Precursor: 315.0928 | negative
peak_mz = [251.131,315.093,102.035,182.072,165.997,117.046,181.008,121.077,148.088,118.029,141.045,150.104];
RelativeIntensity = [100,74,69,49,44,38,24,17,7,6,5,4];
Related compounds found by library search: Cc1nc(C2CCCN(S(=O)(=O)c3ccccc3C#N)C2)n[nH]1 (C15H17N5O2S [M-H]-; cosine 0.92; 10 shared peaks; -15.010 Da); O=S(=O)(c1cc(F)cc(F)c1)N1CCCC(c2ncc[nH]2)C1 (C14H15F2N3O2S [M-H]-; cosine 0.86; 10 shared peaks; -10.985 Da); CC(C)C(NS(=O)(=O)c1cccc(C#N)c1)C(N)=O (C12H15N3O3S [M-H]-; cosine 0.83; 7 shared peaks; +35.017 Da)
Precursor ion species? [M-H]-
Determine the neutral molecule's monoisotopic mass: 316.0994
State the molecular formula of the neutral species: C15H16N4O2S
Which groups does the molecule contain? nitrile, sulfonamide, benzene ring, piperidine, pyrazole
Tentative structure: N#Cc1ccccc1S(=O)(=O)N1CCCC(c2ccn[nH]2)C1
Compound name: 2-{[3-(1H-pyrazol-5-yl)piperidin-1-yl]sulfonyl}benzonitrile
Instrument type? Bruker timsTOF Pro 2
Which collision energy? stepped 20/40/60 eV
Collision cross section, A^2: 165.4
